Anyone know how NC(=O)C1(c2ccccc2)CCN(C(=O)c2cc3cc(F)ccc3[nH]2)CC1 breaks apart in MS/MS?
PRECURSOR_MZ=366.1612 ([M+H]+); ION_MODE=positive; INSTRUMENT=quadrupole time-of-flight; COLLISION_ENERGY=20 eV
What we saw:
| m/z | rel. int. | ion |
|---|---|---|
| 143.0857 | 64 | C11H11+ |
| 160.1122 | 26 | C11H14N+ |
| 162.0354 | 37 | C9H5FNO+ |
| 186.0913 | 43 | C12H12NO+ |
| 188.1068 | 48 | C12H14NO+ |
| 203.1185 | 194 |  |
| 205.1343 | 300 |  |
| 231.1125 | 75 | C13H15N2O2+ |
| 321.1405 | 999 | C20H18FN2O+ |
| 366.1613 | 273 | C21H21FN3O2+ |
